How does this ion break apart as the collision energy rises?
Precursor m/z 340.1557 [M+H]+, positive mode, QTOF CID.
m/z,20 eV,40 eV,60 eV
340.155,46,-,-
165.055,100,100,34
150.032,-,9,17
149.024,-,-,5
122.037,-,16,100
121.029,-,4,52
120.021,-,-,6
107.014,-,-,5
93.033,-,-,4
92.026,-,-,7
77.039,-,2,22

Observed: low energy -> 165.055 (C9H9O3+) base peak; high energy -> 122.037 (C7H6O2+) base peak.
FORMULA	C20H21NO4
SMILES	COc1cccc(C(=O)N2CCC3(C2)OCc2ccccc23)c1OC
